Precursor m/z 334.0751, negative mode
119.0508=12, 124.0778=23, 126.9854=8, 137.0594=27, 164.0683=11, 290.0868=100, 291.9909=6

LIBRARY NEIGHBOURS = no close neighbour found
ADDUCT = [M-H]-
NEUTRAL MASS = 335.0827
FORMULA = C16H17NO5S
FRAGMENTS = 290.0868 C15H16NO3S-; 137.0594 C8H9O2-; 126.9854 C5H3O2S-; 124.0778 C7H10NO-; 119.0508 C8H7O-
NAME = 5-[3-(5-ethylfuran-2-yl)morpholine-4-carbonyl]thiophene-2-carboxylic acid
SMILES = CCc1ccc(C2COCCN2C(=O)c2ccc(C(=O)O)s2)o1
INSTRUMENT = Bruker timsTOF Pro 2
COLLISION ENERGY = stepped 20/40/60 eV
